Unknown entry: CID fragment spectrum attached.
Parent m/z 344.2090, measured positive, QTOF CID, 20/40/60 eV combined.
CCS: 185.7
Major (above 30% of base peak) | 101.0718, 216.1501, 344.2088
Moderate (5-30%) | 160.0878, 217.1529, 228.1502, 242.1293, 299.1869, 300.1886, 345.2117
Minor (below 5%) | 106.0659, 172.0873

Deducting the [M+H]+ adduct from the precursor gives 344.2090 - 1.0073 = 343.2017 Da.
Only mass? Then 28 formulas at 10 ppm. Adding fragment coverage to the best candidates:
C9H27FN9O2P +2.3 ppm, 72%
C18H25N5O2 +2.6 ppm, 90%
C10H29N7O4S +4.5 ppm, 77%
C13H23F2N9 -7.9 ppm, 62%
C11H30N5O5P +9.5 ppm, 75%
The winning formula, C18H25N5O2, shows a +2.6 ppm deviation and RDBE 9.
Key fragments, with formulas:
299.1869 C17H23N4O+, loss of formamide (or NH3 + CO) (CH3NO)
228.1502 C14H18N3+, loss of C4H8N2O2
216.1501 C13H18N3+, loss of C5H8N2O2
160.0878 C9H10N3+, loss of C9H16N2O2
101.0718 C4H9N2O+, loss of C14H17N3O
Substructures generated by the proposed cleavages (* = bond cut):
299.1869 *CN(C)CC(=O)Nc1cc(C(C)(C)C)nn1-c1ccccc1
216.1501 *Nc1cc(C(C)(C)C)nn1-c1ccccc1
160.0878 *Nc1cc(*)nn1-c1ccccc1
101.0718 *CN(C)CC(N)=O
Verdict: 2-({[(3-tert-butyl-1-phenyl-1H-pyrazol-5-yl)carbamoyl]methyl}(methyl)amino)acetamide, formula C18H25N5O2, SMILES NC(=O)CN(C)CC(=O)Nc1cc(C(C)(C)C)nn1-c1ccccc1.
